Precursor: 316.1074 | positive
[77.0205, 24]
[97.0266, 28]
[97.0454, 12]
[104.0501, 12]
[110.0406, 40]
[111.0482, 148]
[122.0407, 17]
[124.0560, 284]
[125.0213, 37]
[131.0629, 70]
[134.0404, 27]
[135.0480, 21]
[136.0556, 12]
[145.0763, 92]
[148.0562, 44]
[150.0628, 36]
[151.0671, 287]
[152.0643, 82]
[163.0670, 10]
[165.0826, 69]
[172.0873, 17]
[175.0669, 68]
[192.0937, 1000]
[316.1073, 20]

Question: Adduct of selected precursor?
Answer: [M+H]+
Question: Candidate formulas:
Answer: C14H13F4N3O (+2.1 ppm), C10H15FN7O2P (-2.4 ppm), C12H18FN5S2 (+4.3 ppm), C11H14FN5O5 (+7.1 ppm), C10H20Cl2FN5O (-8.8 ppm); 49 CHNOPSFCl formulas within 10 ppm
Question: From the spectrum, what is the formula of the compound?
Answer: C14H13F4N3O
Question: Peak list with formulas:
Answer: 192.0937 C10H11FN3+, 175.0669 C10H8FN2+, 125.0213 C4H4F3O+
Question: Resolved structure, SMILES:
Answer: c1(NC(=O)CCC(F)(F)F)cc(C)nn1-c1ccccc1F
Question: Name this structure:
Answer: 4,4,4-trifluoro-N-[1-(2-fluorophenyl)-3-methyl-1H-pyrazol-5-yl]butanamide
Question: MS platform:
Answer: Bruker timsTOF Pro 2
Question: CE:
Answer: 40 eV
